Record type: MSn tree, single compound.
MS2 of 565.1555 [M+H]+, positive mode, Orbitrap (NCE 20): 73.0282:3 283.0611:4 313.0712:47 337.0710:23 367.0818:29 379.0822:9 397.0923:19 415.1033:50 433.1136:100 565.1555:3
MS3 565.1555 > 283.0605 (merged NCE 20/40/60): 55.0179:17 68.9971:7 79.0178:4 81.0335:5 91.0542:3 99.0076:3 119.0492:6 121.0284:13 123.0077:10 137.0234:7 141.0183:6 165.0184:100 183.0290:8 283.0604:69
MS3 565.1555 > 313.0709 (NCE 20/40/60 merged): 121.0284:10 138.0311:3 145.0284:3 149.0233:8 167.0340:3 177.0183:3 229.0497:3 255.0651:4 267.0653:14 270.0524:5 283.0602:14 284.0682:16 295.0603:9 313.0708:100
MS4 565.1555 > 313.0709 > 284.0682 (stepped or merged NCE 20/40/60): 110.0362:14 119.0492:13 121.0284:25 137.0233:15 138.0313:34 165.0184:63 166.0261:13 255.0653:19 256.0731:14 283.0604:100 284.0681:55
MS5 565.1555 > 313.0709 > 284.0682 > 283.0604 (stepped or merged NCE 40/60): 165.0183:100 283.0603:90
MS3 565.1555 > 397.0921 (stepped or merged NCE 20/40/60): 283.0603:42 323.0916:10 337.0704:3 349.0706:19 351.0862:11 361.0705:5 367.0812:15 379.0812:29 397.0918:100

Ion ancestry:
C26H29O14+ -(C10H18O9)-> C16H11O5+
C26H29O14+ -(C9H16O8)-> C17H13O6+ -(CHO)-> C16H12O5+ -(H)-> C16H11O5+
C26H29O14+ -(C5H12O6)-> C21H17O8+
formula: C26H28O14
smiles: O=c1cc(-c2ccc(O)cc2)oc2cc(O)c(C3OC(CO)C(O)C(O)C3OC3OCC(O)C(O)C3O)c(O)c12
name: Isovitexin 2''-O-arabinoside
